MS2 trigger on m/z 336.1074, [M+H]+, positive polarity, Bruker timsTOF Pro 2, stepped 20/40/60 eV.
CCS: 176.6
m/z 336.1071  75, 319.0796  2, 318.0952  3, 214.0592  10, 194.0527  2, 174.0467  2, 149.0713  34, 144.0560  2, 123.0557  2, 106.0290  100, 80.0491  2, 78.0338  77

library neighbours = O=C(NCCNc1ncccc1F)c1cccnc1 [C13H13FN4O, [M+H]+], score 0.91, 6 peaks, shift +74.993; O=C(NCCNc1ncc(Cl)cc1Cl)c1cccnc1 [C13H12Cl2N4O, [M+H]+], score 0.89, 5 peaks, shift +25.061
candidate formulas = C11H18ClN5O5 (+1.4 ppm), C15H12F3N5O (+2.2 ppm), C14H22FNO3S2 (-7.1 ppm); 70 CHNOPSFCl formulas within 10 ppm
formula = C15H12F3N5O
fragments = 318.0952 C15H11F3N5+; 214.0592 C9H7F3N3+; 149.0713 C8H9N2O+; 106.0290 C6H4NO+; 78.0338 C5H4N+
rdbe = 11
smiles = FC(F)(F)c1ccc(C#N)c(NCCNC(=O)c2cccnc2)n1
